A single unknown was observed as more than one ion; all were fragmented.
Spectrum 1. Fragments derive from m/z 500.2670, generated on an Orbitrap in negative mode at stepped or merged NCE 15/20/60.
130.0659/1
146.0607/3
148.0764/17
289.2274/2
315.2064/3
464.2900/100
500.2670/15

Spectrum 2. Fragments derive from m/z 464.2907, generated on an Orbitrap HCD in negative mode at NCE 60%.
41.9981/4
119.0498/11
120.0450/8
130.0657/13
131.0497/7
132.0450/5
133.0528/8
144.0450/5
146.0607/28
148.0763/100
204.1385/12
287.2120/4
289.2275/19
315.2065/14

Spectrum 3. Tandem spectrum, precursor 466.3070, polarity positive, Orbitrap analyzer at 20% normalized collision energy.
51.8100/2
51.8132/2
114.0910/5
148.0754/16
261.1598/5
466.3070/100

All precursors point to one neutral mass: 465.2976 from 500.2670 as [M+Cl]-; 465.2980 from 464.2907 as [M-H]-; 465.2997 from 466.3070 as [M+H]+.
Question: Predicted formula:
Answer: C28H39N3O3
Question: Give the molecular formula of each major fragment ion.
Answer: from the [M+Cl]- precursor, 464.2900 C28H38N3O3-; 315.2064 C19H27N2O2-; 148.0764 C9H10NO-; 146.0607 C9H8NO-
Question: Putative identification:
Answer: JDTic
Question: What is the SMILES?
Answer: CC(C)C(CN1CCC(C)(c2cccc(O)c2)C(C)C1)NC(=O)C1Cc2ccc(O)cc2CN1
